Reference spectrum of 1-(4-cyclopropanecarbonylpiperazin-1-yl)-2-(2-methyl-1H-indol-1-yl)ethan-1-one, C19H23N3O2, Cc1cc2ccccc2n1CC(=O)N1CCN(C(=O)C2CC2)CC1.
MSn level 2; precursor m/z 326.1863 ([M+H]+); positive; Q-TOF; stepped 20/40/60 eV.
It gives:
69.0340|2.2%
91.0546|2.1%
115.0547|4.4%
117.0701|2.6%
127.0547|2.5%
128.0496|3.9%
130.0658|6.0%
131.0727|3.8%
143.0735|7.5%
144.0812|100.0%
146.0950|3.5%
212.1073|5.7%
258.1602|10.9%
326.1868|52.9%
CCS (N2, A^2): 173.5
